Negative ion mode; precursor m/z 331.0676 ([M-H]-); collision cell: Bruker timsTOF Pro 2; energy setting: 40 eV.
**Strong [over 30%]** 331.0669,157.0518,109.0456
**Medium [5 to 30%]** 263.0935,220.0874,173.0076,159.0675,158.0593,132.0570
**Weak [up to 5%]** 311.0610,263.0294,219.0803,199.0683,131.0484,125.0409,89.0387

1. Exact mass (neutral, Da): 332.0743
2. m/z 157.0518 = C8H5N4-
3. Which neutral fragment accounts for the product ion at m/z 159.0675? C7H5FO2S
4. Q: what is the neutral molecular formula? C15H13FN4O2S
5. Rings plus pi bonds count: 11
6. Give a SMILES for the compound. c1cnn(-c2ccncc2NS(=O)(=O)c2ccc(C)cc2F)c1
7. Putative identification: 2-fluoro-4-methyl-N-[4-(1H-pyrazol-1-yl)pyridin-3-yl]benzene-1-sulfonamide
